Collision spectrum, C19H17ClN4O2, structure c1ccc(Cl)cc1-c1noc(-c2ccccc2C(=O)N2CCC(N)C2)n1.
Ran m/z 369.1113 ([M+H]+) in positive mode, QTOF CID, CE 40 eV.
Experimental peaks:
mzs: [102.0348, 104.0263, 111.0007, 130.0300, 171.0562, 255.0324, 283.0278]
intensities: [4, 2, 8, 38, 3, 3, 100]
Ion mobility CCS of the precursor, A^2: 183.5
